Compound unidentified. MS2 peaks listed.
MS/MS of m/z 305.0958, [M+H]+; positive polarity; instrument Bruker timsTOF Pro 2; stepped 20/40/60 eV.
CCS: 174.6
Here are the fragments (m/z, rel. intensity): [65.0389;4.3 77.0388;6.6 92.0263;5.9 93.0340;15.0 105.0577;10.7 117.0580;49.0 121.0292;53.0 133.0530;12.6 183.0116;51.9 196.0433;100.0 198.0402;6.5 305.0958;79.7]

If [M+H]+ is correct, the neutral compound is 305.0958 - 1.0073 = 304.0885 Da.
formula_candidates=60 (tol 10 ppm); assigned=C15H16N2O3S; error=+1.2 ppm; rdbe=9
Annotated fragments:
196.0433 C9H10NO2S+, loss of C6H7NO
183.0116 C8H7O3S+, loss of C7H10N2
133.0530 C8H7NO+, loss of C7H10NO2S
117.0580 C8H7N+, loss of C7H10NO3S
105.0577 C7H7N+, loss of C8H10NO3S
77.0388 C6H5+, loss of C9H12N2O3S; phenyl
The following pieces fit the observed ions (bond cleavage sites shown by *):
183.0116 *C(=O)c1ccc(S(C)(=O)=O)cc1
133.0530 *c1ccc(C(=O)N(*)C)cc1
77.0388 *c1ccc(*)cc1
Identification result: 4-methanesulfonyl-N-methyl-N-(6-methylpyridin-2-yl)benzamide (C15H16N2O3S) with SMILES Cc1cccc(N(C)C(=O)c2ccc(S(C)(=O)=O)cc2)n1.
